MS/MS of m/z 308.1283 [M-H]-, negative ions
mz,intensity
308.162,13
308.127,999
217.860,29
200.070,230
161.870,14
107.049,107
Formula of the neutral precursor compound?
C19H19NO3
RDBE:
11
Substructure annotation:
benzene ring; pyridine
Identify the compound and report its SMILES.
c1cccc(COCCCc2c(O)[nH]c3ccccc3c2=O)c1
Instrument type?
Orbitrap ID-X
Which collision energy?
NCE 20%
